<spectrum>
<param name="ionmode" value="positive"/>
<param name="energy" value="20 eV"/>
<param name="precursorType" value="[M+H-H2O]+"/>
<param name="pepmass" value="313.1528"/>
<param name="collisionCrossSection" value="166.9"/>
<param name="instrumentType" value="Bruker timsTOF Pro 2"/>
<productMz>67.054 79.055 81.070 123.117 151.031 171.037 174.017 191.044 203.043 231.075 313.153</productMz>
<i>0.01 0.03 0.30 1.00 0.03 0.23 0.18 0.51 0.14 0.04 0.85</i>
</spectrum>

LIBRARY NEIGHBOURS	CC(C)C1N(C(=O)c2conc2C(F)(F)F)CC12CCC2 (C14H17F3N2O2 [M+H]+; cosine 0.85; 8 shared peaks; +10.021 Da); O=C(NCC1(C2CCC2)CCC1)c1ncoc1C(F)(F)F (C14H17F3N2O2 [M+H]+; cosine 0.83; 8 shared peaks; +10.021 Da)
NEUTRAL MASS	330.1555
CANDIDATE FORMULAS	C13H22F4N2O3 (-1.7 ppm), C16H21F3N2O2 (+1.7 ppm), C18H28ClFS (-7.1 ppm), C11H28ClN4O3P (-8.1 ppm); 45 CHNOPSFCl formulas within 10 ppm
FORMULA	C16H21F3N2O2
FRAGMENTS	231.075 C10H10F3N2O+, 203.043 C8H6F3N2O+, 191.044 C7H6F3N2O+, 174.017 C7H3F3NO+, 171.037 C7H5F2N2O+, 151.031 C7H4FN2O+, 123.117 C9H15+, 81.070 C6H9+
SMILES	CC(O)(CNC(=O)c1ccncc1C(F)(F)F)C1CCCCC1
